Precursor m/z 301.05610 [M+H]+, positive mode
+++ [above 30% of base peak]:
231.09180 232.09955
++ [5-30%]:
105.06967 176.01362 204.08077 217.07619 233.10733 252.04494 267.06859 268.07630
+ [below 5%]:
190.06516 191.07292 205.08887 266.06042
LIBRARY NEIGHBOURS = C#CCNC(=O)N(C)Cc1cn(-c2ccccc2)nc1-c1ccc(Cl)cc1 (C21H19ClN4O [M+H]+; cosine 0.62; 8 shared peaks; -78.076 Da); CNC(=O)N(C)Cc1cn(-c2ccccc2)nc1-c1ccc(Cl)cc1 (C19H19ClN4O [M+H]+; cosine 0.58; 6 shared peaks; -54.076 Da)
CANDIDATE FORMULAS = C16H13ClN2S (+0.1 ppm), C14H9FN4OS (+2.4 ppm), C12H16Cl2F2O2 (-2.4 ppm), C13H11ClF2N2O2 (+3.7 ppm); 28 CHNOPSFCl formulas within 5 ppm
FORMULA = C16H13ClN2S
FRAGMENTS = 217.07619 C15H9N2+, 204.08077 C15H10N+
SMILES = Cc1ccccc1C1=NCC(=S)Nc2ccc(Cl)cc21
INSTRUMENT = Orbitrap ID-X
COLLISION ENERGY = NCE 60
